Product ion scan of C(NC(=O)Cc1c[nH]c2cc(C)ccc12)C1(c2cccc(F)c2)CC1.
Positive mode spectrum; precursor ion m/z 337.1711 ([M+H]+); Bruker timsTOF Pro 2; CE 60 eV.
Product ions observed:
101.0390 = 7 (C8H5+); 109.0454 = 48 (C7H6F+); 115.0551 = 9; 121.0454 = 8 (C8H6F+); 134.0531 = 8 (C9H7F+);
142.0656 = 9 (C10H8N+); 143.0740 = 20; 144.0815 = 100
Collision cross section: 180.1
